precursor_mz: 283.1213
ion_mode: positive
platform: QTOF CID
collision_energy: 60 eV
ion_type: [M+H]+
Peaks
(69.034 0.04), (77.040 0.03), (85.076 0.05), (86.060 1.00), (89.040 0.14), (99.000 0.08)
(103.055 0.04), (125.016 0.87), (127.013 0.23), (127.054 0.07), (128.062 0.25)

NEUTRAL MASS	282.1135
PRECURSOR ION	C14H20ClN2O2+
FRAGMENTS	128.062 C10H8+, 127.054 C10H7+, 125.016 C7H6Cl+, 103.055 C8H7+, 89.040 C7H5+, 86.060 C4H8NO+, 85.076 C4H9N2+, 69.034 C4H5O+
DIAGNOSTIC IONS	125.016 = chlorobenzyl, 77.040 = phenyl
FORMULA	C14H19ClN2O2
RDBE	6
GROUPS	amide; benzene ring; aryl chloride
SMILES	NC(=O)CCCNC(=O)CCCc1ccc(Cl)cc1
NAME	4-[4-(4-chlorophenyl)butanamido]butanamide
